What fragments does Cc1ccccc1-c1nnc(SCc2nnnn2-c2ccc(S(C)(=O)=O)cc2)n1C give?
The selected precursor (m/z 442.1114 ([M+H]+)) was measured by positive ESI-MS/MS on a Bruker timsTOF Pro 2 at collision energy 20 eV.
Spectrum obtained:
118.0658:2 145.0766:43 205.0677:5 206.0753:16[C10H12N3S+] 209.0388:28 218.0756:100[C11H12N3S+] 335.1206:4 442.1122:17[C19H20N7O2S2+]
CCS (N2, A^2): 195.3
